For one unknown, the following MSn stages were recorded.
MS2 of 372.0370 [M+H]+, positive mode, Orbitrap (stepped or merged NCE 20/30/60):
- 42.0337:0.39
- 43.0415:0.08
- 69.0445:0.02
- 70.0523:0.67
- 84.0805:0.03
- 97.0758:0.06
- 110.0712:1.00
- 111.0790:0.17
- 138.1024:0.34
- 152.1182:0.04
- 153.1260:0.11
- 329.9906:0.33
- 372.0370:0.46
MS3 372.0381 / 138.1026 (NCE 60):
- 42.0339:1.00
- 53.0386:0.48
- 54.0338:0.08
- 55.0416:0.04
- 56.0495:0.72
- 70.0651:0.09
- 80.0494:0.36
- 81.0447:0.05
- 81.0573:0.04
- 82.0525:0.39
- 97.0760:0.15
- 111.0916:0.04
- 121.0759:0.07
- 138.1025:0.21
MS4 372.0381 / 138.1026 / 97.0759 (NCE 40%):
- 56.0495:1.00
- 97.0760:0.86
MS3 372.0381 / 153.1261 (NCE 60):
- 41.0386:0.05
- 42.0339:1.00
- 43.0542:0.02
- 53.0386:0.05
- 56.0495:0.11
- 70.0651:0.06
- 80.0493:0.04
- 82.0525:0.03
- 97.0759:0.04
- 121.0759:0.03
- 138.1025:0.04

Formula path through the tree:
C14H19BrN3O2S+, minus C7H7BrO2S gives C7H12N3+, minus C2H3N gives C5H9N2+
C14H19BrN3O2S+, minus C6H4BrO2S gives C8H15N3+
Molecular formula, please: C14H18BrN3O2S. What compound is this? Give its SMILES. Cc1nn(C(C)C)c(C)c1NS(=O)(=O)c1ccc(Br)cc1.
